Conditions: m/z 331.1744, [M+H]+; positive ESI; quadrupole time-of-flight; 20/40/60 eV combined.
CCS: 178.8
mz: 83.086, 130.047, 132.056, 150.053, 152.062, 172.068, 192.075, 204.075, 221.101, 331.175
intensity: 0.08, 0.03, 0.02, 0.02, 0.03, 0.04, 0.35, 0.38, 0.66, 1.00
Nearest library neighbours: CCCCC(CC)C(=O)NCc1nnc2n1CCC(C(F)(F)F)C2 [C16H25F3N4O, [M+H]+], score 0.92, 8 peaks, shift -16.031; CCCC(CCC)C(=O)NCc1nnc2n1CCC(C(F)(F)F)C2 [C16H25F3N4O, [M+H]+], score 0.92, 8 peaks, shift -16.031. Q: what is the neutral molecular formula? C15H21F3N4O. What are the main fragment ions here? 221.101 C8H12F3N4+; 204.075 C8H9F3N3+; 192.075 C7H9F3N3+. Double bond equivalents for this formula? 6. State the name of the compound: N-{[7-(trifluoromethyl)-5H,6H,7H,8H-[1,2,4]triazolo[4,3-a]pyridin-3-yl]methyl}cyclohexanecarboxamide. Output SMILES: C1(C(F)(F)F)CCn2c(CNC(=O)C3CCCCC3)nnc2C1.
